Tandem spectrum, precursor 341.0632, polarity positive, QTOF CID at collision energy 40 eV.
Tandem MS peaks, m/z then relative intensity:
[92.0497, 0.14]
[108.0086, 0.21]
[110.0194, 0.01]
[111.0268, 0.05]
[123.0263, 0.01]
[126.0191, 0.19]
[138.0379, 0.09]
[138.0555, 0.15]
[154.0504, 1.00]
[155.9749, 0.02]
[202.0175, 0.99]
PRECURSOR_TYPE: [M+H]+
Monoisotopic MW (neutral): 340.0551
Which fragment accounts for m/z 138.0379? C7H8NS+
Which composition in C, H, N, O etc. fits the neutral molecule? C14H16N2O4S2
Structural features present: carboxylic acid, sulfonamide, thiophene
Propose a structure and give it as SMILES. CCn1cc(S(=O)(=O)N2CCc3sccc3C2)cc1C(=O)O
